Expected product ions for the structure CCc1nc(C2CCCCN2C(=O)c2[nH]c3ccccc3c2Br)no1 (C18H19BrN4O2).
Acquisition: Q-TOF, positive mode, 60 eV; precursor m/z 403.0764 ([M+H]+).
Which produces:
Big peaks: 84.0819, 166.9498, 193.9609, 221.9557 | Mid-size peaks: 115.0423 | Small peaks: 109.0770
Collision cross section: 183.4
